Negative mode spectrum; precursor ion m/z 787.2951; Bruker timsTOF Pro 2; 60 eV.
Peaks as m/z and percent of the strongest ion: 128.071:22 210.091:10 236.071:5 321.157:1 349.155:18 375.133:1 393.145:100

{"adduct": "[2M-H]-", "neutral_mass": "394.1529", "formula": "C22H22N2O5", "precursor_ion": "C44H43N4O10-", "fragments": "393.145 C22H21N2O5-, 349.155 C21H21N2O3-, 236.071 C15H10NO2-, 210.091 C14H12NO-, 128.071 C6H10NO2-", "rdbe": "13", "groups": "carboxylic acid, amide, benzene ring, piperidine", "smiles": "O=C(Nc1cccc(-c2ccc3c(c2)CCO3)c1)C(=O)N1CCC(C(=O)O)CC1"}
